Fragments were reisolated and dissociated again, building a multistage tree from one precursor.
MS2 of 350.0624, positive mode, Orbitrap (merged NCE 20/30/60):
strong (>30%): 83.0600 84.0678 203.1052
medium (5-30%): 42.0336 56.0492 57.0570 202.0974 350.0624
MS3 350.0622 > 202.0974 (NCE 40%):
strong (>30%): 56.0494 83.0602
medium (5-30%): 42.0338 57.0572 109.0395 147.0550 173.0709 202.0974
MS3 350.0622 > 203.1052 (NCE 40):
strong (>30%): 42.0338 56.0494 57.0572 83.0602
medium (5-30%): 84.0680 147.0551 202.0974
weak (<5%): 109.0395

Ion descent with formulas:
C15H16N3O3S2+ -(C4H4O2S2)-> C11H12N3O+
C15H16N3O3S2+ -(C4H3O2S2)-> C11H13N3O+
What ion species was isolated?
[M+H]+
Formula:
C15H15N3O3S2
Enter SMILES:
c1ccc(-n2c(=O)c(NS(=O)(=O)c3cccs3)c(C)n2C)cc1
